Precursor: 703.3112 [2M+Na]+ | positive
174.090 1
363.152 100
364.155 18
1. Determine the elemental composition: C20H24N2OS
2. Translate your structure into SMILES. CC(C)=CC1C(C(=O)NC(c2ccccc2)c2nccs2)C1(C)C
3. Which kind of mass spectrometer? Bruker timsTOF Pro 2
4. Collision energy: 60 eV
5. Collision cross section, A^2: 270.6
